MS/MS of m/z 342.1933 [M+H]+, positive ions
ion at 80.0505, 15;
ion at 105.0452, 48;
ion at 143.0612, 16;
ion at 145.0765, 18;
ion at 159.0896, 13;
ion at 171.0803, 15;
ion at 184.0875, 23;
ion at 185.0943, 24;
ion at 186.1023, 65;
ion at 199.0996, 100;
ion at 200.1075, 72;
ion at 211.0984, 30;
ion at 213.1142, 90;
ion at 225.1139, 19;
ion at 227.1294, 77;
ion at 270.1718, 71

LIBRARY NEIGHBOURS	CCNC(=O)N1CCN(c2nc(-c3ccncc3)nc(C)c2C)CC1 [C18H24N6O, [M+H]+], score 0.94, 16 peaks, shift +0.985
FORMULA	C18H23N5O2
FRAGMENTS	270.1718 C15H20N5+; 227.1294 C13H15N4+; 213.1142 C12H13N4+; 211.0984 C12H11N4+; 199.0996 C11H11N4+; 186.1023 C11H12N3+; 184.0875 C11H10N3+; 105.0452 C6H5N2+
SMILES	CCOC(=O)N1CCN(c2nc(-c3ccncc3)nc(C)c2C)CC1
NAME	ethyl 4-[5,6-dimethyl-2-(pyridin-4-yl)pyrimidin-4-yl]piperazine-1-carboxylate
INSTRUMENT	Bruker timsTOF Pro 2
COLLISION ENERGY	60 eV
CCS	188.8
